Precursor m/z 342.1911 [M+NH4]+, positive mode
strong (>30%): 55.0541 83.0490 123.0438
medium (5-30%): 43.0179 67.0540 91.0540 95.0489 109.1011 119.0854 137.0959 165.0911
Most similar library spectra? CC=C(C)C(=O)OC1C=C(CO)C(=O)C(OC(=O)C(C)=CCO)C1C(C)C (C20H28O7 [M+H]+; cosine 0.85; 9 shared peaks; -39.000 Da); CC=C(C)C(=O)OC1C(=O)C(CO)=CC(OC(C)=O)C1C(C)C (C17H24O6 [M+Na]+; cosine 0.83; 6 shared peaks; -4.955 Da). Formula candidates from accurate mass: C17H24O6 (0.0 ppm), C16H19F3N4 (+3.4 ppm), C18H25FO2S (+4.1 ppm), C9H22FN8O2P (-4.5 ppm); 19 CHNOPSFCl formulas within 5 ppm. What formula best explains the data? C17H24O6. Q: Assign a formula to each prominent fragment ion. 123.0438 C7H7O2+, 119.0854 C9H11+, 95.0489 C6H7O+, 83.0490 C5H7O+, 55.0541 C4H7+. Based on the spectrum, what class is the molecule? Lipids and lipid-like molecules > Prenol lipids > Monoterpenoids. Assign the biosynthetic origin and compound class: Terpenoids > Sesquiterpenoids. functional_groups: ester, ketone, alcohol. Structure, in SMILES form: CC=C(C)C(=O)OC1C=C(CO)C(=O)C(OC(C)=O)C1C(C)C. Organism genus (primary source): Sphaeranthus. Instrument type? Orbitrap ID-X. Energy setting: NCE 60%.
